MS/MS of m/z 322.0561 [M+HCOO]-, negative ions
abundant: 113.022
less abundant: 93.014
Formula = C11H13F2NO3S
Smiles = Fc1ccc(S(=O)(=O)CCCNC(C)=O)cc1F
Name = N-[3-(3,4-difluorobenzenesulfonyl)propyl]acetamide
Instrument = Bruker timsTOF Pro 2
Collision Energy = 60 eV
Ccs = 163.3
